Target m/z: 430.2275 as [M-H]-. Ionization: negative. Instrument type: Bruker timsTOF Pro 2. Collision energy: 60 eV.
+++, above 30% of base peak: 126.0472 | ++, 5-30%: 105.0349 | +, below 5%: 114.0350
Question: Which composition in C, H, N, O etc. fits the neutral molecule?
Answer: C19H31F2N5O4
Question: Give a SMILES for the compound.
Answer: COCC1(CNC(=O)Nc2cn(C)nc2C(F)F)CCN(C(=O)OC(C)(C)C)CC1
